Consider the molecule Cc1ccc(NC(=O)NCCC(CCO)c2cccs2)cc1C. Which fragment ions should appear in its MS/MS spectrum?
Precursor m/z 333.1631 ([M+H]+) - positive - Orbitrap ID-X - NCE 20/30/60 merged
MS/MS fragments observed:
Abundant, over 30% at m/z 122.0963 [C8H12N+], 186.0948 [C9H16NOS+].
Less abundant, 5 to 30% at m/z 67.0540 [C5H7+], 97.0104 [C5H5S+], 123.0261 [C7H7S+], 151.0576 [C9H11S+], 169.0682 [C9H13OS+], 333.1631 [C18H25N2O2S+].
